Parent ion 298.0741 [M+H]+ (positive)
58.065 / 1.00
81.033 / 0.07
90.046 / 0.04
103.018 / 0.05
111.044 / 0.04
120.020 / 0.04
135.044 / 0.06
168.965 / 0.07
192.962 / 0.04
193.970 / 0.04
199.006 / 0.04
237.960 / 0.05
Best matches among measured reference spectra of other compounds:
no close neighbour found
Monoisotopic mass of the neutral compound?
297.0671
Molecular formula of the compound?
C13H15NO5S
Annotated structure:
COC(=O)c1ccc(S(=O)(=O)CC(=O)NC2CC2)cc1
Instrument:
Orbitrap ID-X, MSn scans merged into one pseudo-MS2
Which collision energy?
NCE 15/20/40/60 merged
